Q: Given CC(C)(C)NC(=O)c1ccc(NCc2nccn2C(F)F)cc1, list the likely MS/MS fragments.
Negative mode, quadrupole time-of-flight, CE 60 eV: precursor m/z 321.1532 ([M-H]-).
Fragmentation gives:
Major (over 30%):
92.051 [C6H6N-]
Moderate (5 to 30%):
134.047 [C7H6N2O-], 191.119 [C11H15N2O-]
Minor (up to 5%):
117.045 [C7H5N2-], 135.057 [C7H7N2O-]
